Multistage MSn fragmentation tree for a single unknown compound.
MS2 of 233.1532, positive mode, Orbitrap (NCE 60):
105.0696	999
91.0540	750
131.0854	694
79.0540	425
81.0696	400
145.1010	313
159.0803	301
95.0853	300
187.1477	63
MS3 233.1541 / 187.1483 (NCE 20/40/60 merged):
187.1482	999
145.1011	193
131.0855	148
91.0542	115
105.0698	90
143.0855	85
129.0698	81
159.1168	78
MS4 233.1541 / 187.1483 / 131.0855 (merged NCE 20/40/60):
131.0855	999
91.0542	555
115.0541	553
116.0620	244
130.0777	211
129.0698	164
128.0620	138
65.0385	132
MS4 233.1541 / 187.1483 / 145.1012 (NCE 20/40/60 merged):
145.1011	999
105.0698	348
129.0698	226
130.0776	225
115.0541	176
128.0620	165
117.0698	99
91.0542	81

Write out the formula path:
C15H21O2+, minus CH2O2 gives C14H19+, minus C4H8 gives C10H11+
C15H21O2+, minus CH2O2 gives C14H19+, minus C3H6 gives C11H13+
Adduct: [M+H]+
Formula: C15H20O2
Np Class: Terpenoids > Sesquiterpenoids
Name: Atractylenolide II
Smiles: C=C1CCCC2(C)CC3OC(=O)C(C)=C3CC12
Reported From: Atractylodes macrocephala, Atractylodes lancea, Chloranthus spicatus, Chloranthus henryi and 1 more
